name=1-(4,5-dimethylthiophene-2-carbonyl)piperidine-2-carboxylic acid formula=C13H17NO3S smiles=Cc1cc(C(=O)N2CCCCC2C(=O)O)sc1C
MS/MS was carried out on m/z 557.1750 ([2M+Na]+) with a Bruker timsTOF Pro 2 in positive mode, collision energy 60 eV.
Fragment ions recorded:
strong (>30%): 179.014
medium (5-30%): 84.082 106.061 106.065 136.040 139.021 290.083
weak (<5%): 126.069
